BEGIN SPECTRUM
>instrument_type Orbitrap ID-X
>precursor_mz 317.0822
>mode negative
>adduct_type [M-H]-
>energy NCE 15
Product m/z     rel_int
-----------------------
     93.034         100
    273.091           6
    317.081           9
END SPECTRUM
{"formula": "C20H14O4", "fragments": "273.091 C19H13O2-; 93.034 C6H5O-", "neutral_losses": "CO2 (carbon dioxide) to 273.091", "class": "Benzofurans / Benzofuranones", "name": "phenolphthalein", "smiles": "O=C1OC(c2ccc(O)cc2)(c2ccc(O)cc2)c2ccccc21"}
